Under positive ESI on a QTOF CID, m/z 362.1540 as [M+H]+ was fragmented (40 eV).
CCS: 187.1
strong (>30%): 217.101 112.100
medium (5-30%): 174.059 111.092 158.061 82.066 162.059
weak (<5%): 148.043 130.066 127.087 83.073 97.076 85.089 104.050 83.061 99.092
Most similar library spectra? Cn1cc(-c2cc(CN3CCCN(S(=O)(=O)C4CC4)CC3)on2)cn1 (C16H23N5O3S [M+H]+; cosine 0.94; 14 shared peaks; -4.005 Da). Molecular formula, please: C18H23N3O3S. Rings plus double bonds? 9. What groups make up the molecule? tertiary amine; sulfonamide; benzene ring. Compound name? 1-(cyclopropanesulfonyl)-4-[(3-phenyl-1,2-oxazol-5-yl)methyl]-1,4-diazepane. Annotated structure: O=S(=O)(C1CC1)N1CCCN(Cc2cc(-c3ccccc3)no2)CC1.
